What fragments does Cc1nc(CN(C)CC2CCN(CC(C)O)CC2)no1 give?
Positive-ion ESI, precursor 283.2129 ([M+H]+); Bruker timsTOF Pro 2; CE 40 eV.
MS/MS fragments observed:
98.097 206 C6H12N+
154.124 90 C9H16NO+
156.139 999 C9H18NO+
Collision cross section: 161.7
